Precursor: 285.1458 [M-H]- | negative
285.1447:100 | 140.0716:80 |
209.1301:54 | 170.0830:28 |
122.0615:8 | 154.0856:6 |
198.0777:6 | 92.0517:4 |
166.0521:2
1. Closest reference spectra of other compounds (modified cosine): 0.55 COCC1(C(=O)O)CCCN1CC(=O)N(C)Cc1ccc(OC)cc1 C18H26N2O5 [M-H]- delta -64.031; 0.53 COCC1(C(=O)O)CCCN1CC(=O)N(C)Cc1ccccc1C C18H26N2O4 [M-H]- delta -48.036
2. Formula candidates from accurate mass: C9H18F4N6 (+0.6 ppm), C13H22N2O5 (+0.7 ppm), C11H19FN6O2 (-8.0 ppm), C11H21F3N2O3 (+9.3 ppm); 18 CHNOPSFCl formulas within 10 ppm
3. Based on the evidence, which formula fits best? C13H22N2O5
4. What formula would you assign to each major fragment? 209.1301 C11H17N2O2-; 198.0777 C9H12NO4-; 170.0830 C8H12NO3-; 154.0856 C8H12NO2-; 140.0716 C7H10NO2-; 122.0615 C7H8NO-; 92.0517 C6H6N-
5. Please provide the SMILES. COCC1(C(=O)O)CCCN1CC(=O)N1CCOCC1
6. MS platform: Bruker timsTOF Pro 2
7. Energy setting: 20/40/60 eV combined
8. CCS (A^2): 177.4
